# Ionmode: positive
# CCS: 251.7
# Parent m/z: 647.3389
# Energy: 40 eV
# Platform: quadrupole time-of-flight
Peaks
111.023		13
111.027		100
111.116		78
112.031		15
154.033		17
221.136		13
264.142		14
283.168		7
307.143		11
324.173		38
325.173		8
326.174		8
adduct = [2M+H]+
formula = C16H25N3O2S
groups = amide, urea, thiophene
smiles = CC1CCC(C)(NC(=O)CC(NC(N)=O)c2cccs2)CC1
name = 3-(carbamoylamino)-N-(1,4-dimethylcyclohexyl)-3-(thiophen-2-yl)propanamide
